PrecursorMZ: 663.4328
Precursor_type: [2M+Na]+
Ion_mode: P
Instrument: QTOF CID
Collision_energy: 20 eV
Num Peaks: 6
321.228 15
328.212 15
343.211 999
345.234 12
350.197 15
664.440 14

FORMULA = C17H28N4O2
